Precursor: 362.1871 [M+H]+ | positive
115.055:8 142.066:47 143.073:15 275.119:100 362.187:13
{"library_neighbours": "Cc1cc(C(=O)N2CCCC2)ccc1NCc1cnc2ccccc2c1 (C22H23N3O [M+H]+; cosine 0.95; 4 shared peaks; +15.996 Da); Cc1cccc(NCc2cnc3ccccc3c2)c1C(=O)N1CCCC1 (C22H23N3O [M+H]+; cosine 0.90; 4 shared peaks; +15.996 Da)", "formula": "C22H23N3O2", "fragments": "275.119 C18H15N2O+; 143.073 C10H9N+; 142.066 C10H8N+", "smiles": "c1c(CNc2ccc(C(=O)N3CCOCC3)cc2C)cnc2ccccc12", "instrument": "Bruker timsTOF Pro 2", "collision_energy": "stepped 20/40/60 eV", "ccs": "182.5"}
